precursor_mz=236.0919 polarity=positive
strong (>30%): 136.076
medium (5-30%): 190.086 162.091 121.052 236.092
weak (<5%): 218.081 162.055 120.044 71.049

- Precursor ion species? [M+H]+
- Mass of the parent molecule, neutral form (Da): 235.0845
- Which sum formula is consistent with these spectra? C12H13NO4
- Which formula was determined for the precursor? C12H14NO4+
- Candidate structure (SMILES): COc1ccccc1N1CC(C(=O)O)CC1=O
- Instrument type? Orbitrap ID-X
- Which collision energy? NCE 30
